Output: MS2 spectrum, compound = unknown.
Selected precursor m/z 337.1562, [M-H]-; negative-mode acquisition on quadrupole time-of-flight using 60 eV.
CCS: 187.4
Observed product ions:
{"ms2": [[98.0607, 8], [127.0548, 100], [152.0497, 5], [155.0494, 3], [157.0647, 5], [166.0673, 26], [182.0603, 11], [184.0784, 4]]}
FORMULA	C20H22N2O3
SMILES	O=C(NCC(=O)N1CCOCC12CCC2)c1ccc2ccccc2c1
